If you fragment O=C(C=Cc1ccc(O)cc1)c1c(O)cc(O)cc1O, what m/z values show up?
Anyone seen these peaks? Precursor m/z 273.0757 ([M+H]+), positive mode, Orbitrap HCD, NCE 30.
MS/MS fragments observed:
high (> 30 %): 147.044 [C9H7O2+], 153.018 [C7H5O4+], 273.076 [C15H13O5+]. low (≤ 5 %): 119.049 [C8H7O+], 123.044.
